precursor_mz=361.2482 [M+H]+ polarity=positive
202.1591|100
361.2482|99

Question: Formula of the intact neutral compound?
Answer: C21H32N2O3
Question: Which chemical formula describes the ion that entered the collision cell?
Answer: C21H33N2O3+
Question: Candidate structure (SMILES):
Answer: CCC(C)C(NC(=O)C(C)N1CCC(Cc2ccccc2)CC1)C(=O)O
Question: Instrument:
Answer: Orbitrap ID-X
Question: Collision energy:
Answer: 20% (normalized)
